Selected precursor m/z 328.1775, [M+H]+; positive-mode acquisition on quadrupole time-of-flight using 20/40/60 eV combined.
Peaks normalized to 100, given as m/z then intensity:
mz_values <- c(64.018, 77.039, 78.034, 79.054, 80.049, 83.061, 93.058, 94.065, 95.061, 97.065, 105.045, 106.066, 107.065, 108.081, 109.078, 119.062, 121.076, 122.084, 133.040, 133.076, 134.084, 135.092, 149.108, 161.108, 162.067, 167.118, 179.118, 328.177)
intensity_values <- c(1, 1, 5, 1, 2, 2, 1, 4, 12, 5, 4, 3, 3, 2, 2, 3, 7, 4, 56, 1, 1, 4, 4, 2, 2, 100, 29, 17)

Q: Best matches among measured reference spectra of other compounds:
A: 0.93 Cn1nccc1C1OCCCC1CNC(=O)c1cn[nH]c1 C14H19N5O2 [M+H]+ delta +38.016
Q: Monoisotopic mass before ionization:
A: 327.1695
Q: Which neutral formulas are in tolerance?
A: C9H23ClFN9O (+1.3 ppm), C17H21N5O2 (+2.1 ppm), C12H22ClN9 (+4.8 ppm), C12H27FN3O4P (-6.4 ppm); 30 CHNOPSFCl formulas within 10 ppm
Q: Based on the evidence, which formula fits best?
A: C17H21N5O2
Q: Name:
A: 5-cyano-1-methyl-N-{[(2R,3S)-2-(1-methyl-1H-pyrazol-5-yl)oxan-3-yl]methyl}-1H-pyrrole-2-carboxamide
Q: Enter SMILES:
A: C1COC(c2ccnn2C)C(CNC(=O)c2ccc(C#N)n2C)C1
